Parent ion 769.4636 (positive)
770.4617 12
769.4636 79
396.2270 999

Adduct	[2M+Na]+
Neutral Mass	373.2365
Formula	C21H31N3O3
Instrument	Bruker timsTOF Pro 2
Collision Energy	20 eV
Ccs	286.7
